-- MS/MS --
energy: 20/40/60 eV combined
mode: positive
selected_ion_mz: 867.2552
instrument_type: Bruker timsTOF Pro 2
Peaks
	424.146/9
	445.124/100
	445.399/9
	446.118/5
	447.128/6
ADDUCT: [2M+Na]+
FORMULA: C20H26N2O4S2
PRECURSOR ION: C40H52N4NaO8S4+
SMILES: c1(SCc2ccc(C(=O)OC)cc2)ccc(S(=O)(=O)N(C(C)C)C(C)C)cn1
